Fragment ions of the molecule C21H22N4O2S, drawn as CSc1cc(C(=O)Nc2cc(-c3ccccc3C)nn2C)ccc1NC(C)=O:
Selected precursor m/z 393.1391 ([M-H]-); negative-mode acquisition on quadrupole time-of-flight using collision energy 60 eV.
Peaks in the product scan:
**Large (above 30% of base peak)** 123.0145; 150.0021; 363.0945; 165.0255; 148.9940
**Medium (5-30%)** 292.0922; 184.0884; 106.9959; 198.0667; 171.0796; 335.0992; 320.0876
Ion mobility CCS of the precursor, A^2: 206.8
